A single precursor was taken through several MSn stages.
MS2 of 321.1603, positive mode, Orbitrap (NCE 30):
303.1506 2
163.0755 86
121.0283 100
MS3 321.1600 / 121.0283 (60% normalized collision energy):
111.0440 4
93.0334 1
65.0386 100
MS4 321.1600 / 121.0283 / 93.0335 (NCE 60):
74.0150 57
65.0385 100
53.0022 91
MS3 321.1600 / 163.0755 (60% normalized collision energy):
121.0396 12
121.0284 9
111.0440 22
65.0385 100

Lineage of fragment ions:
C20H21N2O2+, minus C13H16N2 gives C7H5O2+, minus CO gives C6H5O+
C20H21N2O2+, minus C10H10N2 gives C10H11O2+
ADDUCT	[M+H]+
FORMULA	C20H20N2O2
CLASS	Quinolines and derivatives
SMILES	Cc1ccc2cccc(NC(=O)c3ccc(OC(C)C)cc3)c2n1
